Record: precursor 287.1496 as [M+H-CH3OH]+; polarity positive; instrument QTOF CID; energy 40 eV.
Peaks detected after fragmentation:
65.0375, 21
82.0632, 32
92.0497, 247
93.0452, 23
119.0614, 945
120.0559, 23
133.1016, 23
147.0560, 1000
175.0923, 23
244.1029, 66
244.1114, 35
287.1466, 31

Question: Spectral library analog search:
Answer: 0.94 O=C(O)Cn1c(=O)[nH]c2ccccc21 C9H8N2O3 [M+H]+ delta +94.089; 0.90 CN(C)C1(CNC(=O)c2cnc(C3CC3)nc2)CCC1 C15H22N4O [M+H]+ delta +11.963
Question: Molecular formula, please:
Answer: C16H22N4O3
Question: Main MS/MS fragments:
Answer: 244.1114 C13H14N3O2+; 147.0560 C8H7N2O+; 119.0614 C7H7N2+; 92.0497 C6H6N+
Question: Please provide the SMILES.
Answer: N(C)C(=O)C1(COC)CCCN1C(=O)c1cnc(C2CC2)nc1
